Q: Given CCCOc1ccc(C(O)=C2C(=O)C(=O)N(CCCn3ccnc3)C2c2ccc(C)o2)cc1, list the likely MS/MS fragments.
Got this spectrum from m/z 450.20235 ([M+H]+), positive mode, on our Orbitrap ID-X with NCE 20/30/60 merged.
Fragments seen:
Dominant (30-100%): 246.07614 [C13H12NO4+] 163.07541 [C10H11O2+] 121.02831 [C7H5O2+]. Intermediate (5-30%): 450.20244 [C25H28N3O5+] 382.16496 [C22H24NO5+] 297.11251 [C18H17O4+] 190.04990 [C10H8NO3+] 122.05997 [C7H8NO+].
